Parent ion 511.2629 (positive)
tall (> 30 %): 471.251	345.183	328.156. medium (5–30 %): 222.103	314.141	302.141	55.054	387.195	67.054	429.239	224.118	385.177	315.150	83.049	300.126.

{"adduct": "[M+H]+", "neutral_mass": "510.2555", "formula": "C27H32F2N6O2", "precursor_ion": "C27H33F2N6O2+", "groups": "amide, aniline nitrogen, benzene ring, pyrazole", "smiles": "CC(=O)N1CCc2c(c(N3CCCc4cc(-c5cnn(C)c5)c(C(F)F)cc43)nn2C2CCOCC2)C1", "instrument": "Orbitrap ID-X, MSn scans merged into one pseudo-MS2", "collision_energy": "NCE 20/30/40/60 merged"}
